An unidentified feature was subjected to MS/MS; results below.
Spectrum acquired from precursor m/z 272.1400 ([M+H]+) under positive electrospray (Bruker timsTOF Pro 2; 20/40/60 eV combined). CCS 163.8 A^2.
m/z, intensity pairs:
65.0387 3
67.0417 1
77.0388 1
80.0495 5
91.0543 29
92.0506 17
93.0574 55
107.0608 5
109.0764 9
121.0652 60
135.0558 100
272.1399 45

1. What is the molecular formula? C15H17N3O2
2. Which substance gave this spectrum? 3-[(2-methoxyphenyl)methyl]-1-[(pyridin-3-yl)methyl]urea
3. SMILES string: COc1ccccc1CNC(=O)NCc1cccnc1
